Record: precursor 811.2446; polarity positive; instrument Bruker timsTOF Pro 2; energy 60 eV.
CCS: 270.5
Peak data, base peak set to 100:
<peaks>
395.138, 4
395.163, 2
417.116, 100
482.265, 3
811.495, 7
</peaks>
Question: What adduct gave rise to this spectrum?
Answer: [2M+Na]+
Question: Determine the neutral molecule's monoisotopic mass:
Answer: 394.1277
Question: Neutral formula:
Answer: C20H18N4O5
Question: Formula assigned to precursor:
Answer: C40H36N8NaO10+
